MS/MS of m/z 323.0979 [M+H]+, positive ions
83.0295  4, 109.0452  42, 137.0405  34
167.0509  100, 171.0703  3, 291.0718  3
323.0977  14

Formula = C14H15FN4O2S
Fragments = 291.0718 C13H12FN4OS+, 167.0509 C9H8FO2+, 137.0405 C8H6FO+, 109.0452 C7H6F+
Diagnostic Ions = 109.0452 = fluorobenzyl
Rdbe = 9
Smiles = COC(=O)c1cc(F)ccc1CSc1nnc(N)n1C1CC1
Name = methyl 2-{[(5-amino-4-cyclopropyl-4H-1,2,4-triazol-3-yl)sulfanyl]methyl}-5-fluorobenzoate
Instrument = Bruker timsTOF Pro 2
Collision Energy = 20/40/60 eV combined
Ccs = 169.4
